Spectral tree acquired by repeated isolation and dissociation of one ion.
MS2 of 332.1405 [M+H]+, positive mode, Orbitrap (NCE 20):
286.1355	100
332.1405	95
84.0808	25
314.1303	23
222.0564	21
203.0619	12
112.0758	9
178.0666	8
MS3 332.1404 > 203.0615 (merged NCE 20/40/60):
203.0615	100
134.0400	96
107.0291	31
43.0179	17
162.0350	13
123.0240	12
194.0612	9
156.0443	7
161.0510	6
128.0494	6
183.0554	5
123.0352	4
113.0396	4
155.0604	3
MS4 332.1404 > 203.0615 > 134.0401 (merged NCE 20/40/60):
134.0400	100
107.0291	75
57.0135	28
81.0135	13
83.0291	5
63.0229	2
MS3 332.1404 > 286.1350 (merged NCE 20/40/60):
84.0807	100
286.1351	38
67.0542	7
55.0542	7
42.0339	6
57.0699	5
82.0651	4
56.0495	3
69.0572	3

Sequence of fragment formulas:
C17H19FN3O3+ -(C6H11NO2)-> C11H8FN2O+ -(C3H3NO)-> C8H5FN+
C17H19FN3O3+ -(CH2O2)-> C16H17FN3O+
{"formula": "C17H18FN3O3", "smiles": "C1(NC(=O)c2nc(-c3ccccc3F)oc2C)C(=O)NCCC1C"}
